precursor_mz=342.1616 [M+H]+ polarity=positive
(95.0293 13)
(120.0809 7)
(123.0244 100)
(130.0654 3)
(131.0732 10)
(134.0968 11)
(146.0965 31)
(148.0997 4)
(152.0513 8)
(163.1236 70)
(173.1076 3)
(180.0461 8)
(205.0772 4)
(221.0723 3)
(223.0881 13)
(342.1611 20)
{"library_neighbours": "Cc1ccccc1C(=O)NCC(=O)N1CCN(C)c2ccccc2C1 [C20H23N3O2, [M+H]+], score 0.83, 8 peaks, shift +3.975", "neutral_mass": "341.1540", "candidate_formulas": "C19H20FN3O2 (+1.1 ppm), C18H25ClFNO2 (-4.3 ppm), C13H22F3N3O4 (-5.6 ppm); 42 CHNOPSFCl formulas within 10 ppm", "formula": "C19H20FN3O2", "precursor_ion": "C19H21FN3O2+", "fragments": "223.0881 C11H12FN2O2+, 180.0461 C9H7FNO2+, 152.0513 C8H7FNO+, 146.0965 C10H12N+, 134.0968 C9H12N+, 131.0732 C9H9N+, 123.0244 C7H4FO+, 95.0293 C6H4F+", "smiles": "CN1CCN(C(=O)CNC(=O)c2ccccc2F)Cc2ccccc21", "instrument": "Bruker timsTOF Pro 2", "collision_energy": "stepped 20/40/60 eV", "ccs": "175.4"}
